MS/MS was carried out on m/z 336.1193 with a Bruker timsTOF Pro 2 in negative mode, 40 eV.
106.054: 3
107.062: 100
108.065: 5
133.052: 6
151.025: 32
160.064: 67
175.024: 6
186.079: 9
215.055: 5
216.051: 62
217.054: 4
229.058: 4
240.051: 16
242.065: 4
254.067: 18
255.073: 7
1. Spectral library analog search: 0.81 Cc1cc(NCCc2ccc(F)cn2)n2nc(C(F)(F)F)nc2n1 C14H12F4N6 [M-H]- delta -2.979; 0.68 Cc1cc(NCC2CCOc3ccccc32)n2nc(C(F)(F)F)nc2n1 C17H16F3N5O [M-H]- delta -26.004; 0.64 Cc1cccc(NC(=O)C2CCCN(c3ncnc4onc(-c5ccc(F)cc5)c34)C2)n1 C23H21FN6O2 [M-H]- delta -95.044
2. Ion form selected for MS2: [M-H]-
3. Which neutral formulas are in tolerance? C14H14F3N7 (+0.9 ppm), C18H21ClFNO2 (+6.2 ppm), C17H21FNO3P (+6.7 ppm), C21H20ClNO (+9.6 ppm), C13H21F6NS (-9.8 ppm); 59 CHNOPSFCl formulas within 10 ppm
4. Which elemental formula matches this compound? C14H14F3N7
5. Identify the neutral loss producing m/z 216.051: C7H8N2
6. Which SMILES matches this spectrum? Cc1cc(N2CCC(c3ncc[nH]3)C2)n2nc(C(F)(F)F)nc2n1
